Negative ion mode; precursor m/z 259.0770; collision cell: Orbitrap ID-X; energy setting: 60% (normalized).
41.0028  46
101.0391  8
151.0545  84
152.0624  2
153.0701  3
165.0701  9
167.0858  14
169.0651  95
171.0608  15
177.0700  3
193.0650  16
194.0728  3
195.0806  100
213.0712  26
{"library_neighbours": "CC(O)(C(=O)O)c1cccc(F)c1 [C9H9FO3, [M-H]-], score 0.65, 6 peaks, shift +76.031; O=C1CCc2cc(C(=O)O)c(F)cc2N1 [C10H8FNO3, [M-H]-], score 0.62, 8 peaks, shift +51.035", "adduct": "[M-H]-", "formula": "C15H13FO3", "fragments": "195.0806 C14H11O-; 151.0545 C12H7-; 41.0028 C2HO-", "smiles": "CC(O)(C(=O)O)c1ccc(-c2ccccc2)c(F)c1"}
